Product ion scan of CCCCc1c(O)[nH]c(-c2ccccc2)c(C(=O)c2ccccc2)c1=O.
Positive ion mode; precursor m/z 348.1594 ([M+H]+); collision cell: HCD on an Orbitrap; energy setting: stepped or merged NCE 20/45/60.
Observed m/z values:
strong (>30%): 105.0332 [C7H5O+] 348.1588 [C22H22NO3+]
medium (5-30%): 57.0697 [C4H9+] 125.0595 210.0550 [C13H8NO2+] 250.0863 [C16H12NO2+] 270.1127 [C16H16NO3+]
